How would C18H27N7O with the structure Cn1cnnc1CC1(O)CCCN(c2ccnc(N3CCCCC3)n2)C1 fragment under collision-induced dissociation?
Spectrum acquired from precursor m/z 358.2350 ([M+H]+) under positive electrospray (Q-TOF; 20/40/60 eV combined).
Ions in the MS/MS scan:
(191.130, 6%)[C10H15N4+]  (205.132, 9%)  (231.125, 2%)[C12H15N4O+]  (259.157, 5%)[C14H19N4O+]  (261.172, 100%)[C14H21N4O+]  (358.237, 58%)[C18H28N7O+]
CCS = 182.1
